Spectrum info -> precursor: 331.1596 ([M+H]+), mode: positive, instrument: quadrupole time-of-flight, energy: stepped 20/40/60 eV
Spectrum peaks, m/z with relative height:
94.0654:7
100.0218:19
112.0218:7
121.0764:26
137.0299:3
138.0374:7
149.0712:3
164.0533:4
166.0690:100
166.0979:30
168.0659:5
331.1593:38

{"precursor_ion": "C17H23N4OS+", "formula": "C17H22N4OS", "rdbe": "9", "smiles": "Cc1csc(C2(NC(=O)C3CCc4[nH]cnc4C3)CCCC2)n1"}
